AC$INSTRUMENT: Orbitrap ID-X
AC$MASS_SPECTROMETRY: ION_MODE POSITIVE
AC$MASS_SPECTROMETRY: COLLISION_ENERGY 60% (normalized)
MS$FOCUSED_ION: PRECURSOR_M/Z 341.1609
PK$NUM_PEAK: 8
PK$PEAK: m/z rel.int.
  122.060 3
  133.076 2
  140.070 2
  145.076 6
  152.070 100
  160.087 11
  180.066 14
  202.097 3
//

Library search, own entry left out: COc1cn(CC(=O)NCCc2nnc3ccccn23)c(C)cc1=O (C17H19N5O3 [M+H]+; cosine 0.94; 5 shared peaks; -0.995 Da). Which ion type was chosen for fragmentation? [M+H]+. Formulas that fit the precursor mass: C9H22FN8O3P (-0.1 ppm), C18H20N4O3 (+0.2 ppm), C13H23F3N4OS (-2.5 ppm), C12H26Cl2N6O (-2.6 ppm), C12H21N8O2P (+3.3 ppm); 26 CHNOPSFCl formulas within 5 ppm. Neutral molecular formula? C18H20N4O3. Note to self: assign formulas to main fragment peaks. 202.097 C11H12N3O+; 180.066 C9H10NO3+; 160.087 C9H10N3+; 152.070 C8H10NO2+; 145.076 C9H9N2+. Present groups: amide; methoxy; benzene ring; pyridine; imidazole. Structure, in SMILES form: COc1cn(CC(=O)NCc2nc3ccccc3n2C)c(C)cc1=O.
